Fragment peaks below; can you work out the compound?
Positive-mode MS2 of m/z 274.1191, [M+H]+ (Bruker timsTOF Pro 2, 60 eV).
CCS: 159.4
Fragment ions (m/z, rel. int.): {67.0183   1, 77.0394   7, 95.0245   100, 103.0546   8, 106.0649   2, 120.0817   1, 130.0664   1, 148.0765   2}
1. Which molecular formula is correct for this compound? C14H15N3O3
2. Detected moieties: ester; amide; methoxy; benzene ring; pyrazole
3. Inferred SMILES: COC(=O)CCc1cccc(NC(=O)c2cc[nH]n2)c1
